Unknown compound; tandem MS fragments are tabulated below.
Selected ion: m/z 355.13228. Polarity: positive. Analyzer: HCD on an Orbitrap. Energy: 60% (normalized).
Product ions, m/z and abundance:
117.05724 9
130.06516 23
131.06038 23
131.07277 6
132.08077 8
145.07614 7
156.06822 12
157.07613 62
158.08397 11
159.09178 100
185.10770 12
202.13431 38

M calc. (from [M+H]+): 355.13228 - 1.0073 = 354.1250 Da
Elemental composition C19H19ClN4O (+0.7 ppm, RDBE 12), picked from 45 formulas within 5 ppm.
Which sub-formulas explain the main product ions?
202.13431 C12H16N3+, loss of C7H4ClNO
185.10770 C12H13N2+, loss of C7H7ClN2O
159.09178 C10H11N2+, loss of C9H9ClN2O
158.08397 C10H10N2+, loss of C9H10ClN2O
157.07613 C10H9N2+, loss of C9H11ClN2O
156.06822 C10H8N2+, loss of C9H12ClN2O
131.06038 C8H7N2+, loss of C11H13ClN2O
130.06516 C9H8N+, loss of C10H12ClN3O
117.05724 C8H7N+, loss of C11H13ClN3O
Pieces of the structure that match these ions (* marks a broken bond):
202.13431 *N1CCN(c2cccc3[nH]ccc23)CC1
185.10770 *CCN(CC*)c1cccc2[nH]ccc12
131.06038 *N(*)c1cccc2[nH]ccc12
117.05724 *c1cccc2[nH]ccc12
Formula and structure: C19H19ClN4O; O=C(Nc1ccc(Cl)cc1)N1CCN(c2cccc3[nH]ccc23)CC1
